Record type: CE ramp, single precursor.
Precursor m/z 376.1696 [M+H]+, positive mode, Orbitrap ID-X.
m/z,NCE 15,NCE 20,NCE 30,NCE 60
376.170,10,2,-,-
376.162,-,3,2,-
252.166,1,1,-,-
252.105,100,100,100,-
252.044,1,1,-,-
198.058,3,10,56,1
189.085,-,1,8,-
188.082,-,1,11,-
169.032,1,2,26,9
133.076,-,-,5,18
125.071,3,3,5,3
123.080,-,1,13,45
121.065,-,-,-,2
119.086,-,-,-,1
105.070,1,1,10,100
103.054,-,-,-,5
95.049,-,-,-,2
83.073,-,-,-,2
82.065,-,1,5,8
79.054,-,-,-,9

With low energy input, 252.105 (C13H18NO2S+) is the prominent product ion; with high energy input, 105.070 (C8H9+) is.
fragments	252.105 C13H18NO2S+, 198.058 C9H12NO2S+, 188.082 C10H10N3O+, 169.032 C8H9O2S+, 133.076 C8H9N2+, 105.070 C8H9+
formula	C19H25N3O3S
smiles	Cc1ccc(C)c(S(=O)(=O)N2CCCC(Oc3cc(C)nc(C)n3)C2)c1
